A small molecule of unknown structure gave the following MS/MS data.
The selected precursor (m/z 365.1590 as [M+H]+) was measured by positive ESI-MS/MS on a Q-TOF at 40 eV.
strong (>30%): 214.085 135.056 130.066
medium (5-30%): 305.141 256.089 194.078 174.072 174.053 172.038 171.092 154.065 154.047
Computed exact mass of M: 364.1511. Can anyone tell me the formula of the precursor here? C18H20F3N4O+. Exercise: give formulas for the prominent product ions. 305.141 C18H17N4O+; 214.085 C11H11F3N+; 174.072 C11H9FN+; 172.038 C8H5F3N+; 135.056 C7H7N2O+. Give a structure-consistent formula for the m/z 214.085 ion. C11H11F3N+. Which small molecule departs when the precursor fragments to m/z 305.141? F3H3. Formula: C18H19F3N4O. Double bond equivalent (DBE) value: 10. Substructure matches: amide, aniline nitrogen, benzene ring, pyrrolidine, pyrazole, trifluoromethyl. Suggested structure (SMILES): O=C(NC1CCN(c2ccccc2C(F)(F)F)C1)c1n[nH]c2c1CCC2.
